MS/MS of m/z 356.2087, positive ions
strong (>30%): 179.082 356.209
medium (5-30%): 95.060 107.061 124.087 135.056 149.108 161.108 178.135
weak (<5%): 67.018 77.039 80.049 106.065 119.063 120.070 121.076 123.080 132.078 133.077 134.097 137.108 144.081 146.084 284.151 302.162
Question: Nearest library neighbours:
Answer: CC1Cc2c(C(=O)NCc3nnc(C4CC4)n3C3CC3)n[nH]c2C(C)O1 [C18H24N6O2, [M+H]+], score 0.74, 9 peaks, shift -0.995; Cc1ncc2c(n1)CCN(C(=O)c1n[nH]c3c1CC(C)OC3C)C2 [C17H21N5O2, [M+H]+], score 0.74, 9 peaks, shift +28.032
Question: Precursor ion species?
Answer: [M+H]+
Question: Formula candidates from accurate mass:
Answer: C14H28F3N5S (-0.9 ppm), C10H27FN9O2P (+1.4 ppm), C19H25N5O2 (+1.7 ppm), C11H30ClN9S (-5.4 ppm), C16H29N5O2S (-7.8 ppm); 34 CHNOPSFCl formulas within 10 ppm
Question: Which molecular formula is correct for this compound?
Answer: C19H25N5O2
Question: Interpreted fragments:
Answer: 179.082 C9H11N2O2+, 178.135 C10H16N3+, 161.108 C10H13N2+, 149.108 C9H13N2+, 135.056 C7H7N2O+, 124.087 C6H10N3+, 107.061 C6H7N2+, 95.060 C5H7N2+
Question: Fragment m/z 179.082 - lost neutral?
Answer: C10H15N3
Question: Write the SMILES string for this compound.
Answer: CC1Cc2c(C(=O)N3CCc4c(ncn4C4CCC4)C3)n[nH]c2C(C)O1
Question: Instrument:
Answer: Bruker timsTOF Pro 2
Question: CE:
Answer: stepped 20/40/60 eV
Question: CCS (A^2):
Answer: 196.3
